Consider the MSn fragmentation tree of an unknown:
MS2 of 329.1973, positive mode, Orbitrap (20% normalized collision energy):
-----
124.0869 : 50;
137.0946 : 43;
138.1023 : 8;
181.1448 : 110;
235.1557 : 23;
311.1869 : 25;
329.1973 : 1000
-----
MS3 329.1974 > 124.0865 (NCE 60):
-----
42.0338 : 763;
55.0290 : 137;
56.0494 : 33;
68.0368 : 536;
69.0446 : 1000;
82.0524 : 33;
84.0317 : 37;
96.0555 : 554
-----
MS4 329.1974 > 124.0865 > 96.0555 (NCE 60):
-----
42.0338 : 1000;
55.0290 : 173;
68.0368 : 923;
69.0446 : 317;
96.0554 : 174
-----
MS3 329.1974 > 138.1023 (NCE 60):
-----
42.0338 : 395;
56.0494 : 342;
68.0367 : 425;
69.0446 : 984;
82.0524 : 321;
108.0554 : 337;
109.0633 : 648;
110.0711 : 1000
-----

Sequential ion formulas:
C18H25N4O2+ -(C12H15NO2)-> C6H10N3+ -(C2H4)-> C4H6N3+
C18H25N4O2+ -(C11H13NO2)-> C7H12N3+
ADDUCT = [M+H]+
FORMULA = C18H24N4O2
SMILES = c1cccc(OC(C)C(=O)N2CCN(c3nccn3CC)CC2)c1
